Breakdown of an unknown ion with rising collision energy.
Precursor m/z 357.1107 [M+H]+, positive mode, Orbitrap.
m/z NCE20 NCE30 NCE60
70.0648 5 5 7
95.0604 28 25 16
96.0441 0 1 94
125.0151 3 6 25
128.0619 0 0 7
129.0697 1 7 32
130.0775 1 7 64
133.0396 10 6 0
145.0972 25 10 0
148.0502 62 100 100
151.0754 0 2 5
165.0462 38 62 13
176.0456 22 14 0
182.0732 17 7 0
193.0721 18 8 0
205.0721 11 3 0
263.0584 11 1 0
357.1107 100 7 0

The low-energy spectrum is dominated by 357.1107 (C18H18ClN4O2+), the high-energy spectrum by 148.0502 (C7H6N3O+).
1. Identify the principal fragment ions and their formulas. 205.0721 C9H9N4O2+; 193.0721 C8H9N4O2+; 182.0732 C10H13ClN+; 176.0456 C8H6N3O2+; 165.0462 C10H10Cl+; 148.0502 C7H6N3O+; 133.0396 C7H5N2O+; 130.0775 C10H10+
2. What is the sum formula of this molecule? C18H17ClN4O2
3. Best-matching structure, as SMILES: O=C(Cn1nc2ccccn2c1=O)N1CCCC1c1ccccc1Cl
